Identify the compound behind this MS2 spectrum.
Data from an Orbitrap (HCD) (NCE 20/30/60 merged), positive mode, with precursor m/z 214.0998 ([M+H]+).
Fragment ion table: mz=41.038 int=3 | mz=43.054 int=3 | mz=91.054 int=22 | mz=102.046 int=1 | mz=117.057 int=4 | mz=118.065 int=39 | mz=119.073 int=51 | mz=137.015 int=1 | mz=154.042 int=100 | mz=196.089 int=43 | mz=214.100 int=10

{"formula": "C11H16ClNO", "smiles": "CC(C)NCC(O)c1ccccc1Cl", "name": "Clorprenaline"}
